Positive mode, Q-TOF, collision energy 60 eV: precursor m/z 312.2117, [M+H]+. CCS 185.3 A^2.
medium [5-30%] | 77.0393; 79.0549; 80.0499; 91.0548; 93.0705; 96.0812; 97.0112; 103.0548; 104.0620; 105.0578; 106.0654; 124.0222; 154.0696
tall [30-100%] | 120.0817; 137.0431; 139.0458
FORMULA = C16H29N3OS
SMILES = CCC(CO)N1CCN(Cc2cnc(C(C)(C)C)s2)CC1
